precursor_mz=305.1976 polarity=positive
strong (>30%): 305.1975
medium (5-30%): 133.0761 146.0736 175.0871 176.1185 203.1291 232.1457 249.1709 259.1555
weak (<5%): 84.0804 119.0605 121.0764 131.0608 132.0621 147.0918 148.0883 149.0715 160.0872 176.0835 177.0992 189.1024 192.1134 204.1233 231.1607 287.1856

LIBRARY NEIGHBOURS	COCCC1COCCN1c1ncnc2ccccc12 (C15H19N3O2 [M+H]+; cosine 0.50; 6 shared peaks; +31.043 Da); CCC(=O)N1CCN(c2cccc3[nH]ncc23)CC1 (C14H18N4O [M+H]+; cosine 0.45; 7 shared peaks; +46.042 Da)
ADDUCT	[M+H]+
NEUTRAL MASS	304.1899
FORMULA	C16H24N4O2
FRAGMENTS	249.1709 C13H21N4O+, 203.1291 C11H15N4+, 176.1185 C10H14N3+
SMILES	CCNC(=O)c1cc(N2CCCN(C(=O)CC)CC2)ccn1
INSTRUMENT	Bruker timsTOF Pro 2
COLLISION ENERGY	20/40/60 eV combined
CCS	167.8
